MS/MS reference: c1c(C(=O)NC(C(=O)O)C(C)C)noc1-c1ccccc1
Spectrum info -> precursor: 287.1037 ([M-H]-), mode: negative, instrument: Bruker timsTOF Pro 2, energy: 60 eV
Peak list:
144.0456 100 C9H6NO-
102.0349 89
65.9988 38 C3NO-
126.0345 31 C9H4N-
77.0400 5 C6H5-
95.0258 3 C4H3N2O-
